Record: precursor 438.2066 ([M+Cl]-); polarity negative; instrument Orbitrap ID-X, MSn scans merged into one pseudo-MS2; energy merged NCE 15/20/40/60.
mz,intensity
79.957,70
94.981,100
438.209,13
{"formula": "C24H29N5O"}
